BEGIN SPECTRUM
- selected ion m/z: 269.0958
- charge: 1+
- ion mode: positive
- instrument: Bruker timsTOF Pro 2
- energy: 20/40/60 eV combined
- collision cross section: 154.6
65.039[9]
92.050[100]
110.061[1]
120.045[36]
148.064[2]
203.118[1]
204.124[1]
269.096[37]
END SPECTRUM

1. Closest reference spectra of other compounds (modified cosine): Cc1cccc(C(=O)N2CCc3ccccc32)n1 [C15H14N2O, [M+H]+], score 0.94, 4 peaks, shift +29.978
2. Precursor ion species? [M+H]+
3. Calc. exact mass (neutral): 268.0882
4. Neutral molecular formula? C12H16N2O3S
5. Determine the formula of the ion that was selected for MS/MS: C12H17N2O3S+
6. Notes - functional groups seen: amide; sulfone; pyridine
7. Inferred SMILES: Cc1cccc(C(=O)N(C)C2CCS(=O)(=O)C2)n1
